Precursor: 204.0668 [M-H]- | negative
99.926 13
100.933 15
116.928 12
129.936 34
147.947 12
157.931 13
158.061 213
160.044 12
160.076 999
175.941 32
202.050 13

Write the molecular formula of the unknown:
C11H11NO3
SMILES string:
C(=O)(O)C1CN(C)C(=O)c2ccccc21
Which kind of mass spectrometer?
Orbitrap ID-X
Which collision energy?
NCE 20
